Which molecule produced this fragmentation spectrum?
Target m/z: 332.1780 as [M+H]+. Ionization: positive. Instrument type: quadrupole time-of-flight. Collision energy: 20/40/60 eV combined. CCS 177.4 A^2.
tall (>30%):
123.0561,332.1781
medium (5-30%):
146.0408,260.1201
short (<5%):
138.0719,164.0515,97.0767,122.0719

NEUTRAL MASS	331.1696
FRAGMENTS	260.1201 C14H15FN3O+, 146.0408 C9H5FN+, 138.0719 C8H9FN+
FORMULA	C18H22FN3O2
SMILES	Cc1c(C(=O)N2CC(c3cccc(F)c3)OCC2(C)C)cnn1C
